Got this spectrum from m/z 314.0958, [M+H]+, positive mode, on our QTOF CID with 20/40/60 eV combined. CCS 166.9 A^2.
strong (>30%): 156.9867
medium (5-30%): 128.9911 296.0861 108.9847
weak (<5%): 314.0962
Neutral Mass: 313.0881
Formula: C15H17ClFNO3
Precursor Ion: C15H18ClFNO3+
Fragments: 296.0861 C15H16ClFNO2+, 156.9867 C7H3ClFO+, 128.9911 C6H3ClF+
Rdbe: 7
Smiles: O=C(c1cc(Cl)ccc1F)N1CCCCC1CCC(=O)O
